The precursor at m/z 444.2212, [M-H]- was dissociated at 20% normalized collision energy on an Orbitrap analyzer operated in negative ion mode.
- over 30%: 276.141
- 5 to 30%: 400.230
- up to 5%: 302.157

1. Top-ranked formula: C25H35NO4S
2. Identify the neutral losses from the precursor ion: CO2 (carbon dioxide) to 400.230
3. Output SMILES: c1(C(=O)O)sc(C#CC(C)(C)C)cc1N(C(=O)C1CCC(C)CC1)C1CCC(O)CC1
4. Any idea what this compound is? Lomibuvir
